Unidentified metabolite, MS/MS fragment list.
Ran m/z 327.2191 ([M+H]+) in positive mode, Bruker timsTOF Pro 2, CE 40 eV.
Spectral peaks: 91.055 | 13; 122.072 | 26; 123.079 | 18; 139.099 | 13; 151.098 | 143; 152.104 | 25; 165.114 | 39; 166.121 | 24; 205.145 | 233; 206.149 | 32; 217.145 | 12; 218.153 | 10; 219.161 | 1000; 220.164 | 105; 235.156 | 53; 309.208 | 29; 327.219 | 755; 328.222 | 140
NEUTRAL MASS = 326.2107
FORMULA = C19H26N4O
SMILES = CN(C)c1nccc(N2CCC(CO)(Cc3ccccc3)CC2)n1
